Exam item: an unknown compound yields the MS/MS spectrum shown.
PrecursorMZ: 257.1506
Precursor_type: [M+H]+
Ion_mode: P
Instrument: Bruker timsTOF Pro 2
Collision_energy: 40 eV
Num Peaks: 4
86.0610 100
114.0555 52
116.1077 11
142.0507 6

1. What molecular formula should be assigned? C12H20N2O4
2. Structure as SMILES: CC1COCCN(C(=O)CN2CCOCC2=O)C1
